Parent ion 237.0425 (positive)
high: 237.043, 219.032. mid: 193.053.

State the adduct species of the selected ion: [M+H]+. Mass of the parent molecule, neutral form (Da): 236.0353. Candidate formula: C11H9ClN2O2. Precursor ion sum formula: C11H10ClN2O2+. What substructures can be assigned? carboxylic acid; benzene ring; pyrazole; aryl chloride. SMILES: Cn1cc(C(=O)O)c(-c2ccccc2Cl)n1. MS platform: Orbitrap ID-X. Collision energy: NCE 20.
